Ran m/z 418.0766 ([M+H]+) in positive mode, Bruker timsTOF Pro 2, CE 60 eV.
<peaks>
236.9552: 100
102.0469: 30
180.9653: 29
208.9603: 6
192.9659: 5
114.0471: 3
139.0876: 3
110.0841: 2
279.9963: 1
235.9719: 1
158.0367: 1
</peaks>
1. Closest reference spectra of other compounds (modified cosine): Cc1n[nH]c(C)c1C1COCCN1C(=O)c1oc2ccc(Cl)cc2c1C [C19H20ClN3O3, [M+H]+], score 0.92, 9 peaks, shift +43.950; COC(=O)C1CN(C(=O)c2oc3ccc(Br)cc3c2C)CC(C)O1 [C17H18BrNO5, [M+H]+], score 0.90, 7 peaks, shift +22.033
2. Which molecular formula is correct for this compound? C19H20BrN3O3
3. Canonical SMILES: O1CCN(C(=O)c2oc3ccc(Br)cc3c2C)C(c2c(C)n[nH]c2C)C1
